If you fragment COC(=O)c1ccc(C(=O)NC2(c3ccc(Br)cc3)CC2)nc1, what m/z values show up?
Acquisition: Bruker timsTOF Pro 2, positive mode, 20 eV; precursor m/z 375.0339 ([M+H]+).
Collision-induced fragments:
116.0620,999|164.0346,977|375.0344,946|136.0394,924|181.0609,727|194.9804,650|163.0500,338
Ion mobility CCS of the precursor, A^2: 187.6
